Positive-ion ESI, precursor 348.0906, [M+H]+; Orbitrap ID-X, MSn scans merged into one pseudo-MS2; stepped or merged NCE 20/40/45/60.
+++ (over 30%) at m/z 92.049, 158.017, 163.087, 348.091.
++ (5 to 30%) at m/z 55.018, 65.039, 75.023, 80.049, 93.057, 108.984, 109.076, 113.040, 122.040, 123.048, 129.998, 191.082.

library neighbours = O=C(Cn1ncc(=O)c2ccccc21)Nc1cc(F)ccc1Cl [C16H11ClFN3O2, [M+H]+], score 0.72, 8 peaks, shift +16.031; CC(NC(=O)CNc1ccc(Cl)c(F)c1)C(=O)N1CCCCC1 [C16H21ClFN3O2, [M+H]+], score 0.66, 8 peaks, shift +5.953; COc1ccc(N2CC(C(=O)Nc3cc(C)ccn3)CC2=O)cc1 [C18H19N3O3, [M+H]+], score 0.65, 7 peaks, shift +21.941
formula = C17H15ClFN3O2
name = EiM08-09420
smiles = O=C(NCc1cccnc1)C1CC(=O)N(c2ccc(Cl)c(F)c2)C1
